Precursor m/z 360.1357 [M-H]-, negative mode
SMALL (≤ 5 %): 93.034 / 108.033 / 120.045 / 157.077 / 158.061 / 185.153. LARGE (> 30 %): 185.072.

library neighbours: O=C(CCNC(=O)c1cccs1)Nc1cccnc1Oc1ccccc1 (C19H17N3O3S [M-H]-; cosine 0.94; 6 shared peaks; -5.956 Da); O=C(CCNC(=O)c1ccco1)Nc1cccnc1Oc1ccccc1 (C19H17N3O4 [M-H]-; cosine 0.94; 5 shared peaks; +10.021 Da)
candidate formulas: C21H19N3O3 (+0.9 ppm), C12H25ClFN3O6 (+3.8 ppm), C11H20FN9O2S (-4.1 ppm), C18H23N3O3S (-8.4 ppm); 81 CHNOPSFCl formulas within 10 ppm
formula: C21H19N3O3
fragments: 185.072 C11H9N2O-, 108.033 C5H4N2O-, 93.034 C6H5O-
smiles: O=C(CCNC(=O)c1ccccc1)Nc1cccnc1Oc1ccccc1
instrument: Bruker timsTOF Pro 2
collision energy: 40 eV
ccs: 185.2
